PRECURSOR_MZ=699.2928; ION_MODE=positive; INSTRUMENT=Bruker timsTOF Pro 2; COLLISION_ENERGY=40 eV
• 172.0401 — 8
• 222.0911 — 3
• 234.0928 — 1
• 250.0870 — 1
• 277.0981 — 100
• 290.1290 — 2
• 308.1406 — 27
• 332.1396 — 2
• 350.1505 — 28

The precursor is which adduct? [2M+H]+
Give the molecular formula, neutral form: C20H19N3O3
Calculated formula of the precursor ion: C40H39N6O6+
Major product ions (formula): 350.1505 C20H20N3O3+, 308.1406 C18H18N3O2+, 277.0981 C17H13N2O2+
What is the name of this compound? N-{3-[(N-methylacetamido)methyl]phenyl}-5-phenyl-1,3-oxazole-4-carboxamide
Suggested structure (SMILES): CC(=O)N(C)Cc1cccc(NC(=O)c2ncoc2-c2ccccc2)c1
